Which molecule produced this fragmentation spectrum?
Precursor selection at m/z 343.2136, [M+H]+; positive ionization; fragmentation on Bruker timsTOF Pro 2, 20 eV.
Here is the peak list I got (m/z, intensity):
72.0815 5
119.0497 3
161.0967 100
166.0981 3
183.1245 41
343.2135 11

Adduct [M+H]+ -> M = 343.2136 - 1.0073 = 342.2063 Da
Got 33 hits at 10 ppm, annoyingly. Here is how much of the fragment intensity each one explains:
C12H26N10S +0.2 ppm, 100%
C19H26N4O2 +2.2 ppm, 100%
C14H27ClN8 +4.7 ppm, 100%
C14H24F2N8 -8.4 ppm, 100%
Same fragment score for C19H26N4O2 and C12H26N10S; reported formula C19H26N4O2 (error +2.2 ppm, RDBE 9).
Interpretation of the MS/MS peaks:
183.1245 C8H15N4O+, loss of C11H12O
161.0967 C11H13O+, loss of C8H14N4O
72.0815 C4H10N+, loss of C15H17N3O2
Fragment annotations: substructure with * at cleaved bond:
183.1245 *NC(=O)c1ccn(CCN(C)C)n1
161.0967 *C1CC(C)(C)Oc2ccccc21
72.0815 *CCN(C)C
Formula C19H26N4O2 - structure CN(C)CCn1ccc(C(=O)NC2CC(C)(C)Oc3ccccc32)n1.
